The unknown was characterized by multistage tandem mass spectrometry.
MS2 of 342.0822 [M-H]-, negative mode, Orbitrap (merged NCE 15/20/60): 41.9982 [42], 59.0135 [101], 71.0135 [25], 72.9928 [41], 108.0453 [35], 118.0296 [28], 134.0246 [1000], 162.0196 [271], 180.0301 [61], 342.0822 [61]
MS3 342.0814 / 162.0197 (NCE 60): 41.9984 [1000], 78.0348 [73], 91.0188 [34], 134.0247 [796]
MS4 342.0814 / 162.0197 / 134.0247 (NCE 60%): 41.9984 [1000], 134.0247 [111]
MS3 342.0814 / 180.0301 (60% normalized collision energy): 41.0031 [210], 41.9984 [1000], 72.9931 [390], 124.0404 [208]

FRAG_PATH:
C14H16NO9-, minus C6H12O6 gives C8H4NO3-, minus CO gives C7H4NO2-
C14H16NO9-, minus C6H10O5 gives C8H6NO4-
{"formula": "C14H17NO9", "class": "Organooxygen compounds / Carbohydrates and carbohydrate conjugates", "smiles": "c1cccc2c1N(O)C(=O)C(OC1OC(CO)C(O)C(O)C1O)O2", "name": "DIBOA beta-D-glucoside", "main_family": "Acanthaceae"}
